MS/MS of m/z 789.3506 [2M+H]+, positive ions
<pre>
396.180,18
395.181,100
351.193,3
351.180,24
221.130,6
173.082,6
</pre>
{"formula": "C18H21F3N6O", "fragments": "173.082 C9H9N4+", "smiles": "C1CCN(CC(F)(F)F)C(=O)C1N1CCN(c2ccc3nccnc3n2)CC1", "instrument": "Bruker timsTOF Pro 2", "collision_energy": "stepped 20/40/60 eV", "ccs": "242.6"}
